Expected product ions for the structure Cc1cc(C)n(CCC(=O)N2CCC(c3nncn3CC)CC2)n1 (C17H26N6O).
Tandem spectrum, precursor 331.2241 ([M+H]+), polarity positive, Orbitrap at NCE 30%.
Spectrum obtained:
151.0866 (100); 235.1557 (33); 97.0760 (8); 181.1450 (3)
